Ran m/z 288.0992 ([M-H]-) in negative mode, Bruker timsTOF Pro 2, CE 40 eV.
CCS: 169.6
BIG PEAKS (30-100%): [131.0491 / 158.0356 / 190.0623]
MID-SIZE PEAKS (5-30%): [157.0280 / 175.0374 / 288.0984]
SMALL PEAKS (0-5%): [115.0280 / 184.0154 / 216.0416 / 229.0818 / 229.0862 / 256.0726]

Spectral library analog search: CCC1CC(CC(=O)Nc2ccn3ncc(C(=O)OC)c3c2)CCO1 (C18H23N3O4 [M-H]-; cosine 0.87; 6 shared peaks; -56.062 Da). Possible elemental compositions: C14H15N3O4 (+0.8 ppm), C14H21ClFNS (-0.9 ppm), C11H19ClF3NO2 (+2.9 ppm), C10H22F2NO2PS (-4.2 ppm), C9H15F4N3O3 (+5.3 ppm); 31 CHNOPSFCl formulas within 10 ppm. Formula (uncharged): C14H15N3O4. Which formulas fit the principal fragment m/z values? 216.0416 C10H6N3O3-; 190.0623 C9H8N3O2-; 184.0154 C9H2N3O2-; 158.0356 C8H4N3O-. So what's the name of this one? methyl 5-[(2R)-oxolane-2-amido]pyrazolo[1,5-a]pyridine-3-carboxylate. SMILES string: COC(=O)c1cnn2ccc(NC(=O)C3CCCO3)cc12.
